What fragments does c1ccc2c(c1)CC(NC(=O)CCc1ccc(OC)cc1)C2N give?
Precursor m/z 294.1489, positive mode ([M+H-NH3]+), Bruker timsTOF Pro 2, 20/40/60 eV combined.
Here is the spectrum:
 m/z (Th) rel. int.
-------------------
 132.0815     1.000
 121.0656     0.468
 115.0549     0.170
 117.0571     0.157
 130.0651     0.021
